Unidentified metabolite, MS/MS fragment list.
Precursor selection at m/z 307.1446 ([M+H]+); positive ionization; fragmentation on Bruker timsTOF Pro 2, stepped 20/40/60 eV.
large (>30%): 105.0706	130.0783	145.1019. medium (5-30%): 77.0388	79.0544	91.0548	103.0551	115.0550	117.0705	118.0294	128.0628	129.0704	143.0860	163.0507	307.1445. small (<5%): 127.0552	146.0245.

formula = C19H18N2O2
smiles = Cc1ccccc1C1CC(NC(=O)c2nccc3occc23)C1
